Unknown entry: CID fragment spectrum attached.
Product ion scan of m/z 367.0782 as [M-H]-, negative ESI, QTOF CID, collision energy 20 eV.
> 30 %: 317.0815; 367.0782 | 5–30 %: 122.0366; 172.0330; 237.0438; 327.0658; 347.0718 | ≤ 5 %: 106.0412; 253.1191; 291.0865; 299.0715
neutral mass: 368.0852
precursor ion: C16H14ClF2N4O2-
fragments: 317.0815 C15H14ClN4O2-, 237.0438 C11H10ClN2O2-, 172.0330 C6H4F2N3O-
formula: C16H15ClF2N4O2
rdbe: 10
groups: amide; lactam; benzene ring; imidazole; aryl chloride
smiles: O=C(NCc1nccn1C(F)F)c1cc(N2CCCC2=O)ccc1Cl
